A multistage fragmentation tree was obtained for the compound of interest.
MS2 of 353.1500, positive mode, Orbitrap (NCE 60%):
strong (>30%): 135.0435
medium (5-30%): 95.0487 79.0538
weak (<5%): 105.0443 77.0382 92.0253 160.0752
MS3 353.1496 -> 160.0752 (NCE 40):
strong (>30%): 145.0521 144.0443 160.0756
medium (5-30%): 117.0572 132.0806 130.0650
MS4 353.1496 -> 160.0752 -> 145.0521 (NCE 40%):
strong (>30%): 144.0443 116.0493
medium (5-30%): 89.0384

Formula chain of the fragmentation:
C20H21N2O4+ -(C10H11NO3)-> C10H10NO+ -(CH3)-> C9H7NO+
adduct: [M+H]+
formula: C20H20N2O4
smiles: COC(=O)C(Cc1c[nH]c2ccccc12)NC(=O)c1ccccc1OC
